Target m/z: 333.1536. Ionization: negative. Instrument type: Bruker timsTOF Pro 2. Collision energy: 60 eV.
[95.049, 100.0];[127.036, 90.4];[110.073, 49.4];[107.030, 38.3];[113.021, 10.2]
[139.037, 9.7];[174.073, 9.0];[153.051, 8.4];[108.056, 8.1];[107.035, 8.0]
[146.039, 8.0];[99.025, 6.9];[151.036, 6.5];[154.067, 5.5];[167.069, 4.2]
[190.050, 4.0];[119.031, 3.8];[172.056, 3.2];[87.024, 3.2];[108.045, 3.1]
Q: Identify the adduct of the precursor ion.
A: [M-H]-
Q: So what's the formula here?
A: C17H20F2N4O
Q: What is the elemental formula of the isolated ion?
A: C17H19F2N4O-
Q: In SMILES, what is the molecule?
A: Cc1cn(C)nc1NC(=O)N1CCCC(c2ccc(F)c(F)c2)C1
